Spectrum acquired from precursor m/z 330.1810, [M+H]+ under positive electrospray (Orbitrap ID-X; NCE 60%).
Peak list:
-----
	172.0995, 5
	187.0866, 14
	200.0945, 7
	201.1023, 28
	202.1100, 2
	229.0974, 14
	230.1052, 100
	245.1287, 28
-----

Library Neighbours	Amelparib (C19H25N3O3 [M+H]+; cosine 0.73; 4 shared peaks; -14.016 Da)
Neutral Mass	329.1739
Candidate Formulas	C18H23N3O3 (-0.7 ppm), C12H24N7O2P (+2.5 ppm), C11H23N9OS (-2.7 ppm), C13H26F3N3OS (-3.5 ppm), C15H24FN3O4 (-4.1 ppm); 17 CHNOPSFCl formulas within 5 ppm
Formula	C18H23N3O3
Precursor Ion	C18H24N3O3+
Fragments	245.1287 C14H17N2O2+, 230.1052 C13H14N2O2+, 229.0974 C13H13N2O2+, 201.1023 C12H13N2O+, 200.0945 C12H12N2O+
Groups	methoxy; urea; benzene ring; pyridine
Smiles	N(C(=O)N1Cc2c(C)nc3c(OC)cc(OC)cc3c2C1)C(C)C
